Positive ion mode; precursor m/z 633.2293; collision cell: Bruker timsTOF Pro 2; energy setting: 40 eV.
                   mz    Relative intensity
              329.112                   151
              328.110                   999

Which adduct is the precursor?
[2M+Na]+
Q: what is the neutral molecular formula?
C15H19N3O2S
Which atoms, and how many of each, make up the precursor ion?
C30H38N6NaO4S2+
What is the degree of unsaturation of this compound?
8
